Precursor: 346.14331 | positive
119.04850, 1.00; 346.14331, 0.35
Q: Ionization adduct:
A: [M+H]+
Q: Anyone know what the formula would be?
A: C22H19NO3
Q: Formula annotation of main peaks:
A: 119.04850 C8H7O+
Q: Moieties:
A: ester; amide; benzene ring
Q: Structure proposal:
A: Cc1cccc(C(=O)Nc2cccc(OC(=O)c3cccc(C)c3)c2)c1
Q: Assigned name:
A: 3-[(3-methylbenzoyl)amino]phenyl 3-methylbenzoate
Q: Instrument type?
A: Orbitrap ID-X
Q: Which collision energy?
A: 20% (normalized)
